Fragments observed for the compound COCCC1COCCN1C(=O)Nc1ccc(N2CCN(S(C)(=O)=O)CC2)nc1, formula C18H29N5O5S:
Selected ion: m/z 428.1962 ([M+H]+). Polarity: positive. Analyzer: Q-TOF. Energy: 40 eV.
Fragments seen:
minor (<5%): 86.061 [C4H8NO+], 114.055 [C5H8NO2+], 114.092 [C6H12NO+], 161.059, 162.066 [C8H8N3O+], 163.074, 189.077 [C9H9N4O+]. intermediate (5-30%): 135.043, 146.118 [C7H16NO2+], 204.101. dominant (>30%): 136.051 [C6H6N3O+], 283.087 [C11H15N4O3S+].
Ion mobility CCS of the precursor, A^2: 204.2
